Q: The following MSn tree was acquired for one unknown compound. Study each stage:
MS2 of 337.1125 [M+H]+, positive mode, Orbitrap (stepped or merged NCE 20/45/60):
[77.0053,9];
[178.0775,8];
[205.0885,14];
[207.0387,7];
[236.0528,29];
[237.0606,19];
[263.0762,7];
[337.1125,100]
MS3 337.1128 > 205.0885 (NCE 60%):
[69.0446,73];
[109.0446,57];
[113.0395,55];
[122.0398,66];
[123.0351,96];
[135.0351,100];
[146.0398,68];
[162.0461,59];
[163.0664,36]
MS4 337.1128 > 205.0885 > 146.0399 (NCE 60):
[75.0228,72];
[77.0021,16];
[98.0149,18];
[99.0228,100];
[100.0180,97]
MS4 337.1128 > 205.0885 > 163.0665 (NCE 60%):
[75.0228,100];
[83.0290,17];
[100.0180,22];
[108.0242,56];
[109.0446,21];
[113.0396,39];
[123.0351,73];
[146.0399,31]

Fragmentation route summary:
C15H18FN4O2S+ -(C5H8O2S)-> C10H10FN4+ -(CH5N3)-> C9H5FN+
C15H18FN4O2S+ -(C5H8O2S)-> C10H10FN4+ -(CH2N2)-> C9H8FN2+
Question: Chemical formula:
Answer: C15H17FN4O2S
Question: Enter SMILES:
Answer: CCOC(=O)C(C)Sc1nnc2n1CCN2c1ccc(F)cc1
